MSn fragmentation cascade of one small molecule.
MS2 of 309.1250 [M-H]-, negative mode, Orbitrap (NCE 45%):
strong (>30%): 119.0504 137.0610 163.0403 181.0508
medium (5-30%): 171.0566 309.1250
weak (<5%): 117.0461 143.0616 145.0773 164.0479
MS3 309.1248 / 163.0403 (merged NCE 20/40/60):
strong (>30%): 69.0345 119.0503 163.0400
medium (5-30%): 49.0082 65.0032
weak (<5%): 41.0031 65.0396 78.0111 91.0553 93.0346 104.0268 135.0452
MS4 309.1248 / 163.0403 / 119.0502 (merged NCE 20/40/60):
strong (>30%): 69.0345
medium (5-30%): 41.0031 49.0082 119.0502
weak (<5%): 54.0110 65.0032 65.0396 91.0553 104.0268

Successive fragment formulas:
C18H17N2O3-, minus C9H10N2 gives C9H7O3-, minus CO2 gives C8H7O-
{"formula": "C18H18N2O3", "smiles": "CCc1cc(C(=O)Cc2nc3ccccc3n2C)c(O)cc1O"}
